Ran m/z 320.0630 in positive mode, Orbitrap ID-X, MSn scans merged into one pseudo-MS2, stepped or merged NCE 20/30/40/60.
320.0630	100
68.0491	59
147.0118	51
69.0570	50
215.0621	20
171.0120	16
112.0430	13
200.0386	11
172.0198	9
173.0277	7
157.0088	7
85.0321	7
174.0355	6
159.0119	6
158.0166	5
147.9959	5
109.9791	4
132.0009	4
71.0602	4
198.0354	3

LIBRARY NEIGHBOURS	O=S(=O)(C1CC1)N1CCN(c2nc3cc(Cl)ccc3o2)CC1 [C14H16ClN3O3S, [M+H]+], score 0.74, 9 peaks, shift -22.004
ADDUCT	[M+H]+
CANDIDATE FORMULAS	C12H15ClFN3O2S (-0.1 ppm), C10H9ClF3N7 (-0.9 ppm), C8H16F2N3O4PS (-3.1 ppm), C8H13F3N3O5P (+3.9 ppm); 36 CHNOPSFCl formulas within 5 ppm
FORMULA	C12H15ClFN3O2S
SMILES	O=S(=O)(C1CC1)N1CCN(c2ncc(Cl)cc2F)CC1
